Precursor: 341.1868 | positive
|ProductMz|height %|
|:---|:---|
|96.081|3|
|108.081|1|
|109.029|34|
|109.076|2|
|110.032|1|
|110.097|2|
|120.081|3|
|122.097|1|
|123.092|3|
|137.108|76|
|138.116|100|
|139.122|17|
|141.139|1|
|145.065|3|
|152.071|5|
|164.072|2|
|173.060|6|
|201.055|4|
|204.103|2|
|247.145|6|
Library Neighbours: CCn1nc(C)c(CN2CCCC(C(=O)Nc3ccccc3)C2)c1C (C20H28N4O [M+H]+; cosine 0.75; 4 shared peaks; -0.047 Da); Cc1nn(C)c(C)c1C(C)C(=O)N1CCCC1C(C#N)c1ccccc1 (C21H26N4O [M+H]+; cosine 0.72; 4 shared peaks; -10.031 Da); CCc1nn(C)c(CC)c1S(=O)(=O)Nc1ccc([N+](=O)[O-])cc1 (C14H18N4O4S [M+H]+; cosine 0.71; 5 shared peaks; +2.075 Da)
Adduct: [M+H]+
Formula: C20H24N2O3
Rdbe: 10
Smiles: O=C(c1occc1COc1ccccc1)N1CCN2CCCCC2C1
Name: 2-[3-(phenoxymethyl)furan-2-carbonyl]-octahydro-1H-pyrido[1,2-a]pyrazine
Instrument: Bruker timsTOF Pro 2
Collision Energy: 40 eV
Ccs: 172.2
